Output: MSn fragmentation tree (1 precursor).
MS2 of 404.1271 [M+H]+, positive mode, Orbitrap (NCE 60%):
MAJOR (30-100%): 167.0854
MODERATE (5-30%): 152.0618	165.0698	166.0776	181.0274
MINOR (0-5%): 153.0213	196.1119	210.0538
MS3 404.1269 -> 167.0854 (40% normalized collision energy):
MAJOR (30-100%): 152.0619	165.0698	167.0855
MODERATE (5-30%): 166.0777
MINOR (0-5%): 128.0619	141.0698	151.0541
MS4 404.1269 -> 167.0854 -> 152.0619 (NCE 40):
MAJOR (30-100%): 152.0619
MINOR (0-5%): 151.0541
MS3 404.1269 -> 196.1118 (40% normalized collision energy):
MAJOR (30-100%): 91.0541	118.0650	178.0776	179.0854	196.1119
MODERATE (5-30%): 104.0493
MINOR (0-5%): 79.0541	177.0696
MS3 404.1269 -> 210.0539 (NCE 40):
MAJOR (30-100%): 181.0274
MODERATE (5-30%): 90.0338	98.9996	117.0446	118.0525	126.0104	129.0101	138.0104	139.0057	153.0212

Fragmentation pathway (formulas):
C22H19ClN5O+ -(C9H8ClN5O)-> C13H11+ -(CH3)-> C12H8+
C22H19ClN5O+ -(C8H5ClN4O)-> C14H14N+
C22H19ClN5O+ -(C14H10O)-> C8H9ClN5+
1. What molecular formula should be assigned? C22H18ClN5O
2. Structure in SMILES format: O=C(NCc1nnnn1-c1ccc(Cl)cc1)C(c1ccccc1)c1ccccc1
